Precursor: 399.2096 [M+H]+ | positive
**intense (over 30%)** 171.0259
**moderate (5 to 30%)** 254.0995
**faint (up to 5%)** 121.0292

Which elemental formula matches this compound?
C20H28F2N2O4
Main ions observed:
254.0995 C13H14F2NO2+; 171.0259 C8H5F2O2+
Tentative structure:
C1CN(C(=O)c2ccc(OC(F)F)cc2)CCC1N(C)CC(=O)OC(C)(C)C
What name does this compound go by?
tert-butyl 2-({1-[4-(difluoromethoxy)benzoyl]piperidin-4-yl}(methyl)amino)acetate
Instrument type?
Bruker timsTOF Pro 2
Which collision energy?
40 eV
CCS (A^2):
203.4
